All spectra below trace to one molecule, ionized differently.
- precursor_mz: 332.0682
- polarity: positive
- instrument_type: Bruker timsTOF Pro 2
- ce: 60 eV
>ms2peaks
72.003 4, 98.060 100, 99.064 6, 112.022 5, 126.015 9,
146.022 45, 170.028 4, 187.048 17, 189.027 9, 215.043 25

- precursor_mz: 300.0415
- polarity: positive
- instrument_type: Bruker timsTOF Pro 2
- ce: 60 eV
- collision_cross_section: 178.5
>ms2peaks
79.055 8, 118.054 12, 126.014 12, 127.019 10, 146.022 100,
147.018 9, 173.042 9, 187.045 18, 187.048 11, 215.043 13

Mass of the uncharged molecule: 331.0609 from 332.0682 as [M+H]+, 331.0604 from 300.0415 as [M+H-CH3OH]+.
1. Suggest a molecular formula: C13H12F3N3O2S
2. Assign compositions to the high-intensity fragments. from the [M+H-CH3OH]+ precursor, 146.022 C6H3F3N+, 126.014 C6H2F2N+
3. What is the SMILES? COCc1nc(C)c(C(=O)Nc2cc(C(F)(F)F)ccn2)s1
